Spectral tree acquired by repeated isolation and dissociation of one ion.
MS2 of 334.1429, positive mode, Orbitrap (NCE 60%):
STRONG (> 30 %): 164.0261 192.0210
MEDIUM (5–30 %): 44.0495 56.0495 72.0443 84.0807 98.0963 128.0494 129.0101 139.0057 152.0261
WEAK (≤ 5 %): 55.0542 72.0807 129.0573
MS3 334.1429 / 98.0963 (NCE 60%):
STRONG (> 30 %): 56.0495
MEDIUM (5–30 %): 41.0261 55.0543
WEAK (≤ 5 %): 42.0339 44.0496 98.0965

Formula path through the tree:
C16H21ClN5O+, minus C10H9ClN4O gives C6H12N+
Ion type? [M+H]+
Identify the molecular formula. C16H20ClN5O
Proposed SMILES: Cc1c(C(=O)NCCN2CCCC2)nnn1-c1cccc(Cl)c1
